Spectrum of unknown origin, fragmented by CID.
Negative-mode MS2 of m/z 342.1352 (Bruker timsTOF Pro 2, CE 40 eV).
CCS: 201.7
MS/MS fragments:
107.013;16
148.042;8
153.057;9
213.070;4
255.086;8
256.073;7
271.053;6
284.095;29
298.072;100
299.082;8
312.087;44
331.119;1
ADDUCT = [M-H]-
NEUTRAL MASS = 343.1420
PRECURSOR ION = C19H20NO5-
FRAGMENTS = 312.087 C17H14NO5-; 299.082 C16H13NO5-; 298.072 C16H12NO5-; 284.095 C16H14NO4-; 153.057 C8H9O3-; 148.042 C8H6NO2-
FORMULA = C19H21NO5
RDBE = 10
GROUPS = ester; amide; methoxy; benzene ring
SMILES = CCOC(=O)c1ccc(NC(=O)c2ccc(OC)c(OCC)c2)cc1
